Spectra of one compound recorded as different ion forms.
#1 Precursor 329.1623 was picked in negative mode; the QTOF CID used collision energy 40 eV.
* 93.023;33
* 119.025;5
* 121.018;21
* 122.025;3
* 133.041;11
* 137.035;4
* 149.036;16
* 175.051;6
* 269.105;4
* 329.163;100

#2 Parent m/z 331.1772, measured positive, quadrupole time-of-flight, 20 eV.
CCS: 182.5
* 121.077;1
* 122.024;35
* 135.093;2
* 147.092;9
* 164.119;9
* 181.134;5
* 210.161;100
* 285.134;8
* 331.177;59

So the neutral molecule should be 330.1696 from 329.1623 as [M-H]-; 330.1699 from 331.1772 as [M+H]+.
{"formula": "C17H22N4O3", "fragments": "from the [M+H]+ precursor, 285.134 C15H17N4O2+; 210.161 C11H20N3O+; 164.119 C9H14N3+; 147.092 C9H11N2+; 122.024 C6H4NO2+", "smiles": "CCOCC1CN(C(=O)c2ccc(O)nc2)CC1c1cnn(C)c1"}
